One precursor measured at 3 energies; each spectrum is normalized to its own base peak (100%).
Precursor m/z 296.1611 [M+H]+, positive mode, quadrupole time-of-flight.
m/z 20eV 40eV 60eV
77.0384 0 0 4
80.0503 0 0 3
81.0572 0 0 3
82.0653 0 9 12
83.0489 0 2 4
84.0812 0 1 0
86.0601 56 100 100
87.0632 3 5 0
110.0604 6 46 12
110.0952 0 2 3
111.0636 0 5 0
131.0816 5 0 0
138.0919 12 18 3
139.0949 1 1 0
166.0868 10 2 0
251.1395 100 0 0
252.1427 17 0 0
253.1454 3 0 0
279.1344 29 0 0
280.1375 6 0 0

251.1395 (C13H19N2O3+) dominates at low energy and 86.0601 (C4H8NO+) at high energy.
{"formula": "C14H21N3O4", "smiles": "CCc1noc(CC)c1CC(=O)N1CCOCC1C(N)=O", "name": "4-[2-(3,5-diethyl-1,2-oxazol-4-yl)acetyl]morpholine-3-carboxamide"}
